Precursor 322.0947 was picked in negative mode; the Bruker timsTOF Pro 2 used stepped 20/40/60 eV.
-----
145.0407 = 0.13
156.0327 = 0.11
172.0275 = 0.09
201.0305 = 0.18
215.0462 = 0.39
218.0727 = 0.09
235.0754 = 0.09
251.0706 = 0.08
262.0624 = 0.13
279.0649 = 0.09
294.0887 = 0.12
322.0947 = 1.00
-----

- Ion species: [M-H]-
- What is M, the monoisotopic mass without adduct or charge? 323.1018
- Formula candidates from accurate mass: C16H13N5O3 (+0.4 ppm), C11H21F4NOS2 (+5.9 ppm), C7H20Cl2FN7O2 (-6.1 ppm), C14H20F3NS2 (+9.4 ppm); 53 CHNOPSFCl formulas within 10 ppm
- Anyone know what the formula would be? C16H13N5O3
- Proposed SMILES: c1ccnc(C(=O)Nc2cccc(-n3cc(C(=O)OC)nn3)c2)c1
- Compound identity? methyl 1-[3-(pyridine-2-amido)phenyl]-1H-1,2,3-triazole-4-carboxylate
